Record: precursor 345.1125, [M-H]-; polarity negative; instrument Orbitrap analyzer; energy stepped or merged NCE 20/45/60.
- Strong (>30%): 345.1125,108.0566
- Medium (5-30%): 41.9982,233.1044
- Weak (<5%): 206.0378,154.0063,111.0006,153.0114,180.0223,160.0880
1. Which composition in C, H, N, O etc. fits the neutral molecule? C17H19ClN4O2
2. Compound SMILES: Cc1nccc(NC2COCCC2NC(=O)c2ccc(Cl)cc2)n1
